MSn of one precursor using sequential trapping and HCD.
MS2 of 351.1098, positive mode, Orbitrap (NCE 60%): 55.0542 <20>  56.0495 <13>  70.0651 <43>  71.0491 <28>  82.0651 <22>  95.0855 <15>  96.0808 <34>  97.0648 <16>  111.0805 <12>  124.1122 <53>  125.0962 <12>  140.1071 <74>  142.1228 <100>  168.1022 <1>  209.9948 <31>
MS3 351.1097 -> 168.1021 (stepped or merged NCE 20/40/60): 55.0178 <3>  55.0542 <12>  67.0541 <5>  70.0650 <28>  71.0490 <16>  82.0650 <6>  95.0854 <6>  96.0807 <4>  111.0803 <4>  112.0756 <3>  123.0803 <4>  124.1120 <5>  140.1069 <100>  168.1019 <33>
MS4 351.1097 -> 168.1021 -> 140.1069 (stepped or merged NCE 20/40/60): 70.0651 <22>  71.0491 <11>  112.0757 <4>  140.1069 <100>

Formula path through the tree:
C13H18F3N4O2S+ -(C4H4F3N3S)-> C9H14NO2+ -(CO)-> C8H14NO+
- By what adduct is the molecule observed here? [M+H]+
- Candidate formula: C13H17F3N4O2S
- Structural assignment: C1CCOC1C1CCCN1C(=O)Nc1nnc(CC(F)(F)F)s1
